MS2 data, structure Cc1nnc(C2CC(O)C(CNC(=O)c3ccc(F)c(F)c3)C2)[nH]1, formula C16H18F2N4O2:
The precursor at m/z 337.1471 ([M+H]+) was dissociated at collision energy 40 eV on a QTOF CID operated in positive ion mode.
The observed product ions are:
peak 162.103 / 100
peak 158.042 / 3
peak 147.080 / 16
peak 141.015 / 88
peak 134.073 / 7
peak 121.064 / 2
peak 113.021 / 10
peak 104.050 / 3
peak 97.064 / 2
peak 96.055 / 2
peak 84.056 / 3
peak 79.055 / 3
peak 77.039 / 2
